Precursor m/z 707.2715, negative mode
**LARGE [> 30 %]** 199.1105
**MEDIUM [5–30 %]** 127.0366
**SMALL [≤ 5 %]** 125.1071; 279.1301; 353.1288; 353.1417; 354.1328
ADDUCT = [2M-H]-
FORMULA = C17H20F2N2O4
SMILES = O=C(Cc1cc(F)ccc1F)N1CCN(C2(C(=O)O)CCOC2)CC1
INSTRUMENT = Bruker timsTOF Pro 2
COLLISION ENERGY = 60 eV
CCS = 251.3
